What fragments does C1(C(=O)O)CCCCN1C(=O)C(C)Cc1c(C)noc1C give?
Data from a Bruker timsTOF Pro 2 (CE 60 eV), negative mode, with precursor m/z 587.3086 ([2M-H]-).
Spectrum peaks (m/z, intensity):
Less abundant (5-30%): 249.161	123.045	166.124
Abundant (above 30% of base peak): 128.071	140.108	293.150	164.072	208.134
Collision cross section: 236.3
